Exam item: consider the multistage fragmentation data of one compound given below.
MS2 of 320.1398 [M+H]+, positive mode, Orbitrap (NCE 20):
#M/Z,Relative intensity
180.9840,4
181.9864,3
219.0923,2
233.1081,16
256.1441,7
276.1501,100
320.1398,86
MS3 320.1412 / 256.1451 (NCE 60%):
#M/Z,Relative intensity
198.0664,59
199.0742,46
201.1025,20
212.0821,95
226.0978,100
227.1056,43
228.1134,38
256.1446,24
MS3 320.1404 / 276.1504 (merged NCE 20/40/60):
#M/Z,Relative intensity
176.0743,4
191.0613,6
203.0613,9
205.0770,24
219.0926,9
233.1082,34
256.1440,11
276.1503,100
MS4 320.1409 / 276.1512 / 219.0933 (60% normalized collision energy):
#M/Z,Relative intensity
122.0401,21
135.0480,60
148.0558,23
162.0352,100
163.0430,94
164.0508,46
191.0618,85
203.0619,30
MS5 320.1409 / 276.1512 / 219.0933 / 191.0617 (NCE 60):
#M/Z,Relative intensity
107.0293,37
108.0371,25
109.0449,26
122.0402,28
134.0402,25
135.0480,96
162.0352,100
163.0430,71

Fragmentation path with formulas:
C16H19FN3O3+, minus CO2 gives C15H19FN3O+, minus C3H7N gives C12H12FN2O+, minus C2H4 gives C10H8FN2O+
formula: C16H18FN3O3
smiles: CCn1cc(C(=O)O)c(=O)c2cc(F)c(N3CCNCC3)cc21
name: norfloxacin
